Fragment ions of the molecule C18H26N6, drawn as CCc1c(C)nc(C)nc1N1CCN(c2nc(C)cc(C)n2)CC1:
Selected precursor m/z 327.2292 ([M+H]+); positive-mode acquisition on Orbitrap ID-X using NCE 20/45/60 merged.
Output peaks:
109.0755 2
125.0704 5
137.1068 2
148.0864 5
150.1021 9
161.0942 3
163.1099 5
176.1179 58
178.1336 53
327.2287 100
